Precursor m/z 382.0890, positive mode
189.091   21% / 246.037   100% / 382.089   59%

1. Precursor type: [M+H]+
2. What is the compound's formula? C16H19N3O4S2
3. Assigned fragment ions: 246.037 C8H12N3O2S2+, 189.091 C12H13O2+
4. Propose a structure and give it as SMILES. S(N)(=O)(=O)c1sc(N2CCCC2c2ccc3c(c2)OCCO3)nc1C
5. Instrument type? Orbitrap ID-X
6. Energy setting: NCE 20
